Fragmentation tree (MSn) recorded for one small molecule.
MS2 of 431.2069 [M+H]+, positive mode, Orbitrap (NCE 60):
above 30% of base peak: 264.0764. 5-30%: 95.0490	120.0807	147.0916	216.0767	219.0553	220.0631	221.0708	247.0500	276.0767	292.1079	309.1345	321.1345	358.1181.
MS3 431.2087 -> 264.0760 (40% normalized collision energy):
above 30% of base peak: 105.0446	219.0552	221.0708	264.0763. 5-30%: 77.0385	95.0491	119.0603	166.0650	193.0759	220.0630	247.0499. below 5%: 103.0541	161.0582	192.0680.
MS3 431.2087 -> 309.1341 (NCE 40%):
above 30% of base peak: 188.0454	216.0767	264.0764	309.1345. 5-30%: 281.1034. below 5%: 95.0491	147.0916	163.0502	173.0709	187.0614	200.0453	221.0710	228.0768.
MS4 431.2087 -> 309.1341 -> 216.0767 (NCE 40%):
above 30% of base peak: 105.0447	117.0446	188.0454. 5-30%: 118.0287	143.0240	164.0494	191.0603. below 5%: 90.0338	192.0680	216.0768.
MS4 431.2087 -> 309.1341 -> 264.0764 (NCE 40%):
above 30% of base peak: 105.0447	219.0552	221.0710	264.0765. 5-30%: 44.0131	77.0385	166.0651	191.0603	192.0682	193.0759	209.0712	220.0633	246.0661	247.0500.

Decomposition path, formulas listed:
C25H27N4O3+ -(C10H17NO)-> C15H10N3O2+
C25H27N4O3+ -(C8H10O)-> C17H17N4O2+ -(C2H7N)-> C15H10N3O2+
Formula: C25H26N4O3
Smiles: CCN(CC)c1nc2cc(C(=O)NCc3ccc(C)o3)ccc2c(=O)n1-c1ccccc1
